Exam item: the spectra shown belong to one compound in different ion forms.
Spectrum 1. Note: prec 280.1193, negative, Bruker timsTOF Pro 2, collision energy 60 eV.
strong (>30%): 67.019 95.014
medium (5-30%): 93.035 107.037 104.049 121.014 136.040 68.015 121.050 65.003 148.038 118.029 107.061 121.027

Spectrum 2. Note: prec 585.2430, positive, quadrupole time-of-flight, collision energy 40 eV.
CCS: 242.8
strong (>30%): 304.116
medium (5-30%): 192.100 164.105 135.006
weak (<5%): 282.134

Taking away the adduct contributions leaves 281.1266 from 280.1193 as [M-H]-, 281.1269 from 585.2430 as [2M+Na]+.
1. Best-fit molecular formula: C14H19NO5
2. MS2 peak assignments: from the [2M+Na]+ precursor, 304.116 C14H19NNaO5+, 192.100 C9H15NNaO2+, 164.105 C8H15NNaO+
3. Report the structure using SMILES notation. CCOC1CC(NC(=O)c2ccco2)(C(=O)O)C1(C)C
